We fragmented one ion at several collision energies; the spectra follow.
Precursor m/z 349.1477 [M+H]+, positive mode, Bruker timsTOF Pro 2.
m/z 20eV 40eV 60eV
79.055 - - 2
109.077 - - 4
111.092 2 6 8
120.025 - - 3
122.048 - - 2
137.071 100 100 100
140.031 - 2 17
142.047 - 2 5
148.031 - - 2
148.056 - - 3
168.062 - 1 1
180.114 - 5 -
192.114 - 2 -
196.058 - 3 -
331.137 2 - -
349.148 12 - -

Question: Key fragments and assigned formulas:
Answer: 140.031 C7H4F2N+, 137.071 C7H9N2O+
Question: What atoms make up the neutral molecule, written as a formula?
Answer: C17H18F2N4O2
Question: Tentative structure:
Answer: Cc1nn(C)c(C)c1C(=O)NC1CCN(c2c(F)cccc2F)C1=O
